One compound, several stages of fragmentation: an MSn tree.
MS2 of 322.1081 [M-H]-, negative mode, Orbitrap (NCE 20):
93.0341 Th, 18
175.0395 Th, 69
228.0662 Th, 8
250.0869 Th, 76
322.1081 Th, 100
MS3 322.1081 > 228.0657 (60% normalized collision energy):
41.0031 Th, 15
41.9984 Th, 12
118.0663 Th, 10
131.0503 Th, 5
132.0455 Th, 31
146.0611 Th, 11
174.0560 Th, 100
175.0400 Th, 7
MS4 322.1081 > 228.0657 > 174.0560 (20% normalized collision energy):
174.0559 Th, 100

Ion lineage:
C19H16NO4- -(C6H6O)-> C13H10NO3- -(C3H2O)-> C10H8NO2-
Chemical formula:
C19H17NO4
Elucidated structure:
Cc1cc(=O)oc2cc(NC(=O)C(C)Oc3ccccc3)ccc12
